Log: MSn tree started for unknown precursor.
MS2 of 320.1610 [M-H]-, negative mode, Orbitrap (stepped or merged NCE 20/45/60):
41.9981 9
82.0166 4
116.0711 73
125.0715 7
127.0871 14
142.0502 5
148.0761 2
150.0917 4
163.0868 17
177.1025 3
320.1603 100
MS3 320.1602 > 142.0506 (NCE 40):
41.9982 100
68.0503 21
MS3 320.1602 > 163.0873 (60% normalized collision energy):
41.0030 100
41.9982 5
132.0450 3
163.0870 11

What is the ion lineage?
C16H22N3O4- -(C10H14N2O)-> C6H8NO3-
C16H22N3O4- -(C7H11NO3)-> C9H11N2O-
Question: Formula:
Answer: C16H23N3O4
Question: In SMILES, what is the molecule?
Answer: CC(C)C(NC(=O)Cn1nc2c(cc1=O)CCCCC2)C(=O)O
